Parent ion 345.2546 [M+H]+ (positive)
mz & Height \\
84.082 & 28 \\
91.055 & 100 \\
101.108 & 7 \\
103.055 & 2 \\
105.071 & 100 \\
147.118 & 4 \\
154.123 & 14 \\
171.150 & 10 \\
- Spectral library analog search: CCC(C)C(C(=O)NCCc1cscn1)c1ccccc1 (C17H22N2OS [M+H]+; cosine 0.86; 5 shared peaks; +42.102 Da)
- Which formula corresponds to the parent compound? C21H32N2O2
- Key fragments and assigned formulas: 171.150 C9H19N2O+, 154.123 C9H16NO+, 101.108 C5H13N2+, 91.055 C7H7+, 84.082 C5H10N+
- Output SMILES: CCC(C)C(C(=O)NC1CCN(C(=O)C(C)C)CC1)c1ccccc1
- Compound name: 3-methyl-N-[1-(2-methylpropanoyl)piperidin-4-yl]-2-phenylpentanamide
- MS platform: Bruker timsTOF Pro 2
- Which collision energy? 40 eV
- CCS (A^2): 187.1
